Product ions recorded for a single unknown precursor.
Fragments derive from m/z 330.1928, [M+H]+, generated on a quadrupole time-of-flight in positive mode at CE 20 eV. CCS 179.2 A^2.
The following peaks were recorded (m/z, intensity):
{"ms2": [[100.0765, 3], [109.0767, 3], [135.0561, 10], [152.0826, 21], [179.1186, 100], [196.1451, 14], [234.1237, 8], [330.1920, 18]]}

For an [M+H]+ ion, the uncharged species has mass 330.1928 - 1.0073 = 329.1855 Da.
Formula: C17H23N5O2, +1.1 ppm, RDBE 9 (one of 27 candidates at 10 ppm).
The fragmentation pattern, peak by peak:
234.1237 C12H16N3O2+, loss of C5H8N2
196.1451 C10H18N3O+, loss of C7H6N2O
179.1186 C10H15N2O+, loss of C7H9N3O
152.0826 C7H10N3O+, loss of C10H14N2O
135.0561 C7H7N2O+, loss of C10H17N3O
Assigned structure Cc1cncc(NC(=O)NC2CCCOC2c2cnn(CC)c2)c1; molecular formula C17H23N5O2.
